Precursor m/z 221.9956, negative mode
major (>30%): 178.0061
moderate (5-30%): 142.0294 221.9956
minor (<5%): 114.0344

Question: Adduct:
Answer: [M-H]-
Question: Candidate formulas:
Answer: C5H7Cl2N5O (+0.5 ppm), C6H4F3N3OS (+0.7 ppm), C10H6ClNO3 (-3.3 ppm); 6 CHNOPSFCl formulas within 5 ppm
Question: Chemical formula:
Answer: C10H6ClNO3
Question: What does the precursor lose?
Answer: CO2 (carbon dioxide) to 178.0061
Question: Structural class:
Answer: Quinoline carboxylic acids
Question: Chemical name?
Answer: 7-Chlorokynurenic acid
Question: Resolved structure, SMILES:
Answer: O=C(O)c1cc(=O)c2ccc(Cl)cc2[nH]1
Question: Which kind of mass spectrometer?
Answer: Orbitrap ID-X
Question: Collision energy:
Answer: NCE 15/20/60 merged
